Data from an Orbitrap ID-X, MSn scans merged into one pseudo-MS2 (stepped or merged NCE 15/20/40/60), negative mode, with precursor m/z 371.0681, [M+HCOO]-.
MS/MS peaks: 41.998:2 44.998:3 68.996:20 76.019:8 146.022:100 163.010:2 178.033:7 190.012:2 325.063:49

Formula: C15H13F3N2OS
Smiles: O=C(NCC1(c2ccsc2)CC1)c1ccc(C(F)(F)F)nc1
